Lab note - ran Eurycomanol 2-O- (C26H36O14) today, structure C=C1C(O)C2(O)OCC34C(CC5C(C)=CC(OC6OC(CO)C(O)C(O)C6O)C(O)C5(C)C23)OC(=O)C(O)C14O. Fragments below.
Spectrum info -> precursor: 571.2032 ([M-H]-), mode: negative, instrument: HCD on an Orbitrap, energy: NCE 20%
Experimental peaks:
571.2027,5 C26H35O14-
553.1924,43 C26H33O13-
509.2024,17 C25H33O11-
507.1867,36 C25H31O11-
481.2078,4 C24H33O10-
479.1931,6 C24H31O10-
463.1972,100 C24H31O9-
445.1863,5 C24H29O8-
409.1503,9 C20H25O9-
345.1324,3 C19H21O6-
301.1434,4 C18H21O4-
283.1333,9 C18H19O3-
179.0554,4 C6H11O6-
125.0239,82 C6H5O3-
119.0345,5 C4H7O4-
101.0239,6 C4H5O3-
99.0448,16 C5H7O2-
89.0240,8 C3H5O3-
71.0134,5 C3H3O2-
59.0134,5 C2H3O2-
